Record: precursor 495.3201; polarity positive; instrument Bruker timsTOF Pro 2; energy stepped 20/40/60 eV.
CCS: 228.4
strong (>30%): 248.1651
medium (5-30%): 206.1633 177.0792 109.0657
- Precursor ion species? [2M+H]+
- Molecular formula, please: C15H21NO2
- Which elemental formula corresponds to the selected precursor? C30H43N2O4+
- Give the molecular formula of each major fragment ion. 248.1651 C15H22NO2+; 177.0792 C10H11NO2+; 109.0657 C7H9O+
- Structural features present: amide; benzene ring
- Record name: 3-(2-cyclopentylethoxy)-4-methylbenzamide
- Identify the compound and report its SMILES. c1(C)ccc(C(N)=O)cc1OCCC1CCCC1
